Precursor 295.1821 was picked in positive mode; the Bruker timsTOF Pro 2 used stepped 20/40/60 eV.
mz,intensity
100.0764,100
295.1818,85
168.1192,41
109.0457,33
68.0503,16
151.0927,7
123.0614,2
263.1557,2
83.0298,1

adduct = [M+H]+
neutral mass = 294.1744
precursor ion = C16H24FN2O2+
fragments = 168.1192 C10H15FN+, 151.0927 C10H12F+, 109.0457 C7H6F+, 100.0764 C5H10NO+, 68.0503 C4H6N+
diagnostic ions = 109.0457 = fluorobenzyl
formula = C16H23FN2O2
rdbe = 6
groups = amide; methoxy; secondary amine; benzene ring; pyrrolidine; aryl fluoride
smiles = COC1CNC(C(=O)NCC(C)(C)c2ccccc2F)C1
